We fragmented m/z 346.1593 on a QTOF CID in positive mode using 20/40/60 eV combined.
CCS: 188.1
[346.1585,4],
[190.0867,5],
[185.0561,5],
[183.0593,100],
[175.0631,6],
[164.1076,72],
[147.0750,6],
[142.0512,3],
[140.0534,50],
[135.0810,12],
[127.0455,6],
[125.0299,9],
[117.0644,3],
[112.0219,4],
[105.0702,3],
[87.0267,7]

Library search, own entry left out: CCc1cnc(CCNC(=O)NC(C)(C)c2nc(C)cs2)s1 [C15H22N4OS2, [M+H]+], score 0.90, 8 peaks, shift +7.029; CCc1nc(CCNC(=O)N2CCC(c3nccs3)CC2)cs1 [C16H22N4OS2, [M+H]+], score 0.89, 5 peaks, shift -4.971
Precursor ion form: [M+H]+
Give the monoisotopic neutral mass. 345.1511
Which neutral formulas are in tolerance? C13H18F3N7O (-1.4 ppm), C18H23N3O2S (+2.7 ppm), C13H24ClN7S (+5.2 ppm), C12H23ClF3N5O (-6.7 ppm), C16H22F3N3S (+9.8 ppm); 59 CHNOPSFCl formulas within 10 ppm
So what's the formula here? C18H23N3O2S
Can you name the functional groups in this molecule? methoxy, urea, benzene ring, thiazole
Suggested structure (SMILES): CCc1cnc(CCNC(=O)N2CCc3c(cccc3OC)C2)s1
